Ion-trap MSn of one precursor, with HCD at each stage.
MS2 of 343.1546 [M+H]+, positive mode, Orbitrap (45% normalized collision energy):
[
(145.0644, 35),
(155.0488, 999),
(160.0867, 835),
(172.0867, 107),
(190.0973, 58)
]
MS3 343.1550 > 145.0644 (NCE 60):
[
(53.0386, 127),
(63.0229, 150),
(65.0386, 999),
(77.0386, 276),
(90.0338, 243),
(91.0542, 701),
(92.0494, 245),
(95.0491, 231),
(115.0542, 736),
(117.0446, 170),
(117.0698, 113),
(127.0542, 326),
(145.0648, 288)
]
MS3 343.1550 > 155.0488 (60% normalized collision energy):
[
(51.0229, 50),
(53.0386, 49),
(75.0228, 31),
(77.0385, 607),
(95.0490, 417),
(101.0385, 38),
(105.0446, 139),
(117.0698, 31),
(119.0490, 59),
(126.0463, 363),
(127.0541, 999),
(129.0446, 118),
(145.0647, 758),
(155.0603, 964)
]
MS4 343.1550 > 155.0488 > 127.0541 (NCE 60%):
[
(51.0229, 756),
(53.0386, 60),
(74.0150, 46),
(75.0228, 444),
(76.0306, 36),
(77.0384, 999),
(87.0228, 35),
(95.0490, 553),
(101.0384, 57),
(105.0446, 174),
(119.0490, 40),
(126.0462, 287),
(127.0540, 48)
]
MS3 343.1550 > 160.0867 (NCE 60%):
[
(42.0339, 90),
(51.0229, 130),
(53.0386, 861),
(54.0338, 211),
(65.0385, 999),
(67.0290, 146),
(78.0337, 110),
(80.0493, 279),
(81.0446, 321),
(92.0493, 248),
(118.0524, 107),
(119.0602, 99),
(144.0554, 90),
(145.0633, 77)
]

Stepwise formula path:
C21H19N4O+ -(C10H12N4)-> C11H7O+ -(CO)-> C10H7+
C21H19N4O+ -(C12H9NO)-> C9H10N3+
formula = C21H18N4O
smiles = Cc1cc2ncc3c(n2n1)CCN(C(=O)c1cccc2ccccc12)C3
